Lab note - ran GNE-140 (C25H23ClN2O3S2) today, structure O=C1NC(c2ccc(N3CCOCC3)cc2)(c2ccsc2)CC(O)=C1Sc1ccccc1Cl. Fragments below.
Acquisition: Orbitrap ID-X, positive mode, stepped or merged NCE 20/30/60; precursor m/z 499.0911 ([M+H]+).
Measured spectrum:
strong (>30%): 142.9716 [C6H4ClS+] 253.0558 298.0900 [C17H16NO2S+] 482.0639 [C25H21ClNO3S2+]
medium (5-30%): 138.9944 182.9666 [C8H4ClOS+] 190.0863 210.9616 [C9H4ClO2S+] 270.0949 [C16H16NOS+] 271.1026 311.0977 339.0920
